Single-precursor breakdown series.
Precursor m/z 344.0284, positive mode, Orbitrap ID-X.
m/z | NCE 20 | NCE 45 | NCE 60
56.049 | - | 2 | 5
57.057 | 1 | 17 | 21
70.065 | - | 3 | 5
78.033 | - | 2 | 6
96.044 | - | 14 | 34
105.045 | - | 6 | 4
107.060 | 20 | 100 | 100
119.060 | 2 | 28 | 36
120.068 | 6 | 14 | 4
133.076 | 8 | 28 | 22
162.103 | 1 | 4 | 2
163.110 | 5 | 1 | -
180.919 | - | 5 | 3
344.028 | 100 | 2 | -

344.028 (C13H15ClN3O2S2+) dominates at low energy and 107.060 (C6H7N2+) at high energy.
{"adduct": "[M+H]+", "fragments": "133.076 C8H9N2+; 120.068 C7H8N2+; 119.060 C7H7N2+; 107.060 C6H7N2+; 57.057 C3H7N+", "formula": "C13H14ClN3O2S2", "smiles": "CN(C1CN(c2ccccn2)C1)S(=O)(=O)c1ccc(Cl)s1"}
